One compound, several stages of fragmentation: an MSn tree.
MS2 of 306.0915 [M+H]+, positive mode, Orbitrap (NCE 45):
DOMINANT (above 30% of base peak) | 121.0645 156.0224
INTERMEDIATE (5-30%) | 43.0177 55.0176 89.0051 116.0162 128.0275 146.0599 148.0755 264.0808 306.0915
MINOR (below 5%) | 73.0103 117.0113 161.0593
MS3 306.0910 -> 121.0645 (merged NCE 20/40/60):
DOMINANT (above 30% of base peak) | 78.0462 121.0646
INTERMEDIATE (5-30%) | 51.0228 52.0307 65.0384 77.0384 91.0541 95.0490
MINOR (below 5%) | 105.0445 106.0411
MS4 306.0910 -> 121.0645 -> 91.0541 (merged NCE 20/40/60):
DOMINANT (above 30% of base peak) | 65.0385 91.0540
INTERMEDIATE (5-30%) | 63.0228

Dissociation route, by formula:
C14H16N3O3S+ -(C6H7N3O2S)-> C8H9O+ -(CH2O)-> C7H7+
Elemental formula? C14H15N3O3S
Predicted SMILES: COc1ccc(Cc2n[nH]c(SCC(C)=O)nc2=O)cc1
